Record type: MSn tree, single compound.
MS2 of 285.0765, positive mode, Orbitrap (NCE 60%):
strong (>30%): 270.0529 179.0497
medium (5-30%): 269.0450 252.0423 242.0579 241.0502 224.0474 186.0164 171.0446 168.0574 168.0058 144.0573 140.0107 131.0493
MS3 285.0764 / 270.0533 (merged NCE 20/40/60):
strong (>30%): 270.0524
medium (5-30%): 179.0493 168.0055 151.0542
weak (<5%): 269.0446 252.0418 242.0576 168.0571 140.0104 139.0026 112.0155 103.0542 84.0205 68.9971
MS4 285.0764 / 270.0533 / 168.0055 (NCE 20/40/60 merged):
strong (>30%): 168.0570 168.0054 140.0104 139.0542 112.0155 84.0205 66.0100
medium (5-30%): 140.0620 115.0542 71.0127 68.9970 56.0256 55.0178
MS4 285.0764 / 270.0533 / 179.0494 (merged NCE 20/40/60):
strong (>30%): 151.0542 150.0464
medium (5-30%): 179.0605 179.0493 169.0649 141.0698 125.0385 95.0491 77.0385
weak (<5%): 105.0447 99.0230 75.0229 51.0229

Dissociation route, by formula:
C16H13O5+, minus CH3 gives C15H10O5+
1. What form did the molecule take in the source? [M+H]+
2. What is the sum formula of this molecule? C16H12O5
3. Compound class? Flavonoids / O-methylated flavonoids
4. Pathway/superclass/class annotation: Shikimates and Phenylpropanoids; Flavonoids; Flavones
5. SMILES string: COc1c(O)cc(O)c2c(=O)cc(-c3ccccc3)oc12
6. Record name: Wogonin
